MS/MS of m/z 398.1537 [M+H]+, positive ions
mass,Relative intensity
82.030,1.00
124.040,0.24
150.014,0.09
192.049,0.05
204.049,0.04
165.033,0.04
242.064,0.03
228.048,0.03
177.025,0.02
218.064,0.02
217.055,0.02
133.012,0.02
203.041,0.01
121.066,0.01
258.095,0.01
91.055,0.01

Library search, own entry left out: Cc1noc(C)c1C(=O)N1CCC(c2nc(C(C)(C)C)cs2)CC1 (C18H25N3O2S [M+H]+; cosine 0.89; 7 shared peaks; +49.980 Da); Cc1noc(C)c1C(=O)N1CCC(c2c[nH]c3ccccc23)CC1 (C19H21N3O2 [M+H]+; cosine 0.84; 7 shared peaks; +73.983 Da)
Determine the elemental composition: C21H23N3O3S
Note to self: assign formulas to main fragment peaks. 192.049 C10H10NOS+, 124.040 C6H6NO2+, 82.030 C4H4NO+
Enter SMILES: COc1ccccc1-c1csc(C2CCN(C(=O)c3c(C)noc3C)CC2)n1
Instrument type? Bruker timsTOF Pro 2
Energy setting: 60 eV
CCS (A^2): 193.6
